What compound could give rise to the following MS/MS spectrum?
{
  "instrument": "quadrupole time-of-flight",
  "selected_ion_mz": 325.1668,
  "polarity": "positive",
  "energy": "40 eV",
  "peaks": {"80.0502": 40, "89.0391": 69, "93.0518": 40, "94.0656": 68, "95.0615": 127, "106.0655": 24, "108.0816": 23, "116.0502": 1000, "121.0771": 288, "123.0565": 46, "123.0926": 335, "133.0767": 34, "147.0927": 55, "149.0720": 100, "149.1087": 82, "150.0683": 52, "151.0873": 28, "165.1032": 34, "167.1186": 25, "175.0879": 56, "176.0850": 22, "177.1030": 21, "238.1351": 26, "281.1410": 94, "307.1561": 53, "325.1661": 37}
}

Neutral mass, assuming [M+H]+: 325.1668 - 1.0073 = 324.1595 Da.
The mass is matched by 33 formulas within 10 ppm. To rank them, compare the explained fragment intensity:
C18H20N4O2 +2.8 ppm, 99%
C15H21FN4O3 -0.8 ppm, 96%
C11H17FN10O +7.5 ppm, 96%
C13H21ClN8 +5.4 ppm, 95%
C16H25N2O3P -2.3 ppm, 92%
Parsimony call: C18H20N4O2 (+2.8 ppm, RDBE 11) beats C15H21FN4O3, which covers the fragments equally but needs more heteroatom kinds.
Here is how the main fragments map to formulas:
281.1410 C16H17N4O+, loss of C2H4O
149.1087 C9H13N2+, loss of C9H8N2O2
149.0720 C8H9N2O+, loss of C10H12N2O
123.0926 C7H11N2+, loss of C11H10N2O2
121.0771 C7H9N2+, loss of C11H12N2O2
116.0502 C8H6N+, loss of C10H15N3O2
95.0615 C5H7N2+, loss of C13H14N2O2
Likely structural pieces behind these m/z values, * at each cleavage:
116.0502 *Cc1cccc(C#N)c1
Result: rac-(5R,7S)-N-[(3-cyanophenyl)methyl]-2,5,7-trimethyl-2H,4H,5H,7H-pyrano[3,4-c]pyrazole-3-carboxamide | C18H20N4O2 | CC1Cc2c(nn(C)c2C(=O)NCc2cccc(C#N)c2)C(C)O1
